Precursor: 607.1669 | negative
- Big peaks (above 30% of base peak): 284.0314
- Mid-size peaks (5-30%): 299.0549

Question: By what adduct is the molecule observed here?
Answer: [M-H]-
Question: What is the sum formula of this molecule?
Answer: C28H32O15
Question: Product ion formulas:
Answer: 299.0549 C16H11O6-; 284.0314 C15H8O6-
Question: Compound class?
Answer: Flavonoid glycosides
Question: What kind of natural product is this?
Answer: Shikimates and Phenylpropanoids / Flavonoids / Flavones
Question: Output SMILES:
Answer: OC1C(Oc2cc(O)c3c(=O)cc(-c4ccc(OC)c(O)c4)oc3c2)OC(COC2OC(C)C(O)C(O)C2O)C(O)C1O
Question: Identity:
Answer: diosmin
Question: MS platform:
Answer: Orbitrap ID-X
Question: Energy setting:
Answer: NCE 60
